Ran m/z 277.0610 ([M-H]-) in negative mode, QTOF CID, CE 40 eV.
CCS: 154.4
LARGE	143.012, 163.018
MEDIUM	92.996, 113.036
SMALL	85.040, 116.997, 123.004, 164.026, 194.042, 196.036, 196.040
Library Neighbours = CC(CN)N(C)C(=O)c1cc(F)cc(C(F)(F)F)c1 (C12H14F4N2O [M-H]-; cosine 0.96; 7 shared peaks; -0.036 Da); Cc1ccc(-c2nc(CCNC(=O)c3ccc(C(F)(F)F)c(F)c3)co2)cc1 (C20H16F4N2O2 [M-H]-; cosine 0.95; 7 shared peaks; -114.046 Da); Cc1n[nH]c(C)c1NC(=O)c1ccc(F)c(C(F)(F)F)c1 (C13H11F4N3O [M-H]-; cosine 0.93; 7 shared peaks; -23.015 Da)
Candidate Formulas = C11H10F4N2O2 (+1.6 ppm), C8H11F5N2O3 (-2.5 ppm), C16H10N2O3 (-3.1 ppm), C9H15N2O6P (+5.4 ppm), C14H15O4P (-9.1 ppm); 39 CHNOPSFCl formulas within 10 ppm
Formula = C11H10F4N2O2
Precursor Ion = C11H9F4N2O2-
Fragments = 163.018 C7H3F4-; 143.012 C7H2F3-; 113.036 C4H5N2O2-
Name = (2S)-2-{[3-fluoro-5-(trifluoromethyl)phenyl]formamido}propanamide
Smiles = C(C)(NC(=O)c1cc(F)cc(C(F)(F)F)c1)C(N)=O
